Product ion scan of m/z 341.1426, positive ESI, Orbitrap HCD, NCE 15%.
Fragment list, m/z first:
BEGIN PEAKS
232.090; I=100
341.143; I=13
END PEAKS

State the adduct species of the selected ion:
[M+H]+
Elemental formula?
C18H20N4OS
Key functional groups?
pyridine; piperidine; thiazole
Putative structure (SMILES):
Cc1cnccc1OCC1CCN(c2nc3cnccc3s2)CC1
